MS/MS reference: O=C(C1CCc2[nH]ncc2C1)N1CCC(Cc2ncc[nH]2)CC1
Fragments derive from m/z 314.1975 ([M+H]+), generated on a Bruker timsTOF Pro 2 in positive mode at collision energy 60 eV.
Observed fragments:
INTENSE (> 30 %): 94.065 [C6H8N+],121.076 [C7H9N2+],149.108 [C9H13N2+]. MODERATE (5–30 %): 77.039 [C6H5+],80.050 [C5H6N+],81.045 [C4H5N2+],82.053 [C4H6N2+],95.062 [C5H7N2+].
Collision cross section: 176.9
